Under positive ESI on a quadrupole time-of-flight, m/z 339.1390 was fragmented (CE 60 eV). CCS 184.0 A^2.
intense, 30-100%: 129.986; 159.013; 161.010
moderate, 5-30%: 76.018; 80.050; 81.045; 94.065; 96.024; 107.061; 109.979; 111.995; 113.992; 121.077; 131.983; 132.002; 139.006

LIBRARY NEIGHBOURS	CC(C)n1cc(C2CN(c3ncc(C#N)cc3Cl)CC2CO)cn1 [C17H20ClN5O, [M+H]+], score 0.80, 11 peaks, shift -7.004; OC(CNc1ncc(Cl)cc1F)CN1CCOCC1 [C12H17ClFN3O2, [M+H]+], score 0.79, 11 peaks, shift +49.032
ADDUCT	[M+H]+
NEUTRAL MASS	338.1310
FORMULA	C16H20ClFN4O
FRAGMENTS	159.013 C6H5ClFN2+, 139.006 C6H4ClN2+, 129.986 C5H2ClFN+, 111.995 C5H3ClN+, 81.045 C4H5N2+
GROUPS	alcohol, pyridine, pyrrolidine, pyrazole, aryl fluoride, aryl chloride
SMILES	CC(C)n1cc(C2CN(c3ncc(Cl)cc3F)CC2CO)cn1
